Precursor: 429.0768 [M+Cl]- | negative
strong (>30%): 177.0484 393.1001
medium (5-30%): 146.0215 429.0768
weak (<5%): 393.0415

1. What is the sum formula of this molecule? C18H17F3N4OS
2. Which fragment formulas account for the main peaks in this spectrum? 393.1001 C18H16F3N4OS-
3. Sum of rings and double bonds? 11
4. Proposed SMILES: Cc1nn(CCNC(=O)c2ccc(C(F)(F)F)nc2)c(C)c1-c1ccsc1
5. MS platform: Orbitrap ID-X
6. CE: NCE 15/20/60 merged
